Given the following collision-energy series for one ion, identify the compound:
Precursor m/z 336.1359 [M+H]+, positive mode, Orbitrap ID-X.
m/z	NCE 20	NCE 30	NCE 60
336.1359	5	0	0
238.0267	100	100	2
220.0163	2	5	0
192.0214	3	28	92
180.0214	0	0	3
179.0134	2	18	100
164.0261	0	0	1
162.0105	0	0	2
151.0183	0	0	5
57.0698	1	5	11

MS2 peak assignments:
238.0267 C11H9ClNO3+; 192.0214 C10H7ClNO+; 57.0698 C4H9+
What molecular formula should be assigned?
C18H22ClNO3
Chemical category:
Benzene and substituted derivatives / Phenoxyacetic acid derivatives
Putative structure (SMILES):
CCCCCC(C)OC(=O)COc1ccc(Cl)c2cccnc12
Which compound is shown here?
Cloquintocet-mexyl
